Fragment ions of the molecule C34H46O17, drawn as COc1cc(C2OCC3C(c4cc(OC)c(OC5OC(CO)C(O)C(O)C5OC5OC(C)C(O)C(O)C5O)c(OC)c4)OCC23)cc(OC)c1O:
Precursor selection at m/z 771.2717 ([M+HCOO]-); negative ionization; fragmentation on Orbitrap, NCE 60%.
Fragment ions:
59.0138 4 C2H3O2-
85.0295 4 C4H5O2-
123.0090 3 C6H3O3-
137.0246 12 C7H5O3-
151.0039 27
152.0480 7 C8H8O3-
166.0273 100 C8H6O4-
167.0351 4 C8H7O4-
175.0401 4 C10H7O3-
177.0194 5
181.0507 73 C9H9O4-
190.0635 3 C11H10O3-
191.0348 6 C10H7O4-
205.0505 7 C11H9O4-
206.0581 4 C11H10O4-
387.1069 20 C20H19O8-
